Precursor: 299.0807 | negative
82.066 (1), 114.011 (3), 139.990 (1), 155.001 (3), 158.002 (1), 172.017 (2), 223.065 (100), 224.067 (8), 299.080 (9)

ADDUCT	[M-H]-
CANDIDATE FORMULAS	C13H17ClN2O4 (+1.0 ppm), C9H18FN2O6P (-2.2 ppm), C8H18Cl2N6O2 (+3.8 ppm), C14H12N4O4 (+7.1 ppm); 49 CHNOPSFCl formulas within 10 ppm
FORMULA	C13H17ClN2O4
FRAGMENTS	223.065 C11H12ClN2O-, 155.001 C6H4ClN2O-
GROUPS	carboxylic acid; amide; methoxy; pyrrolidine; aryl chloride
SMILES	COCC1(C(=O)O)CCCN1C(=O)c1cc(Cl)cn1C
INSTRUMENT	Bruker timsTOF Pro 2
COLLISION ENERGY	20 eV
CCS	165.2
